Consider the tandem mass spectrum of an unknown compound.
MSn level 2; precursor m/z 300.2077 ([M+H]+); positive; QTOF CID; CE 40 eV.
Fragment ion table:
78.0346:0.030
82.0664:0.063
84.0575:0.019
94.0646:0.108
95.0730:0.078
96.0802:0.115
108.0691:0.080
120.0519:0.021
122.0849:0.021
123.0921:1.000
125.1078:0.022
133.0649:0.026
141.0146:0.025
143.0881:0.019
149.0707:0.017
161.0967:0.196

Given [M+H]+, one obtains M = 300.2077 - 1.0073 = 299.2004 Da.
Formula: C18H25N3O, +2.2 ppm, RDBE 8 (one of 11 candidates at 10 ppm).
Observed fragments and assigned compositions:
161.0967 C11H13O+, loss of C7H13N3
123.0921 C7H11N2+, loss of C11H15NO
108.0691 C6H8N2+, loss of C12H18NO
95.0730 C6H9N+, loss of C12H17N2O
94.0646 C6H8N+, loss of C12H18N2O
Cleavage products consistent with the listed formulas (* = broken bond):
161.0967 *Cc1ccc2c(c1)CC(C)(C)O2
123.0921 *Cc1c(C)nn(C)c1C
108.0691 *c1c(C)nn(C)c1C
So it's Cc1nn(C)c(C)c1CNCc1ccc2c(c1)CC(C)(C)O2, which fits C18H25N3O.
